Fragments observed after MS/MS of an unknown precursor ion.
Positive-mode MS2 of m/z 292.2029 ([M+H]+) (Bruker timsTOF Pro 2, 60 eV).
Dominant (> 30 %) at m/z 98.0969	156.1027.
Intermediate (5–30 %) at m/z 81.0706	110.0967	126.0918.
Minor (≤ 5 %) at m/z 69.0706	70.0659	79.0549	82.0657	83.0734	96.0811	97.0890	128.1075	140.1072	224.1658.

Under [M+H]+, neutral M equals 292.2029 - 1.0073 = 291.1956 Da.
Within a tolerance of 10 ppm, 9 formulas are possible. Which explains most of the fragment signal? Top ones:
C13H26FN3O3 -0.7 ppm, 96%
C9H25N9S +0.9 ppm, 96%
C14H30NO3P -2.4 ppm, 96%
C16H25N3O2 +3.3 ppm, 100%
Top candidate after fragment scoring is C16H25N3O2 at +3.3 ppm with RDBE 6.
Reading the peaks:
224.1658 C13H22NO2+, loss of C3H4N2
156.1027 C8H14NO2+, loss of C8H12N2
126.0918 C7H12NO+, loss of C9H14N2O
110.0967 C7H12N+, loss of C9H14N2O2
98.0969 C6H12N+, loss of C10H14N2O2
82.0657 C5H8N+, loss of C11H18N2O2
81.0706 C6H9+, loss of C10H17N3O2
Annotated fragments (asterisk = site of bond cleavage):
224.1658 *CC1CCCCN1C(=O)COC1CCCC1
98.0969 *CC1CCCCN1*
82.0657 *C1CCCCN1*
Compound: O=C(COC1CCCC1)N1CCCCC1Cn1cccn1; Formula: C16H25N3O2
